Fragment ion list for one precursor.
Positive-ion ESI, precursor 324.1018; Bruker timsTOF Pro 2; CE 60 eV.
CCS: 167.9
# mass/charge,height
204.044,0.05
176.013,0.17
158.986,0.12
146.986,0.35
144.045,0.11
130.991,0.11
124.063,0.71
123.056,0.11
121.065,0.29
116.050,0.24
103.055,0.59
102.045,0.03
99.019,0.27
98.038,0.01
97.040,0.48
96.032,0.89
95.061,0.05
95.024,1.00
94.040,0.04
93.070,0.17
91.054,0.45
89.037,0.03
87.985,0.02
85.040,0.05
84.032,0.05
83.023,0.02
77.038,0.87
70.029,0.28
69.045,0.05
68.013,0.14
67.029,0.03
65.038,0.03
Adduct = [M+H]+
Formula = C14H17N3O4S
Smiles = CC(NS(=O)(=O)c1cnn2c1OCCC2)c1cccc(O)c1
